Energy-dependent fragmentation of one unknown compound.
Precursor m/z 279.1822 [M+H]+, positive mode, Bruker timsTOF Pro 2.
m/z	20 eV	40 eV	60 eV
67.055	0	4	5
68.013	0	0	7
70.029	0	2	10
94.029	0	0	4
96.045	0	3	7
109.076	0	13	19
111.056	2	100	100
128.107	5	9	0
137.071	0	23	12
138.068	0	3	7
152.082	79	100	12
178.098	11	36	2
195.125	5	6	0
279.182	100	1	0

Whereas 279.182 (C14H23N4O2+) is the most intense fragment under gentle conditions, 111.056 (C5H7N2O+) prevails under harsh ones.
- Which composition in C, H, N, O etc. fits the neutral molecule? C14H22N4O2
- In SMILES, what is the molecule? COc1cc(N2CCN(C3CCOCC3)CC2)ncn1
